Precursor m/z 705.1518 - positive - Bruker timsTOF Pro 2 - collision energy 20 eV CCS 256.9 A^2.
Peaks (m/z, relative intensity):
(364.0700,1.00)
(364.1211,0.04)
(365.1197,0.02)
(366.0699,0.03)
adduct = [2M+Na]+
formula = C15H14F3N3OS
fragments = 364.0700 C15H14F3N3NaOS+
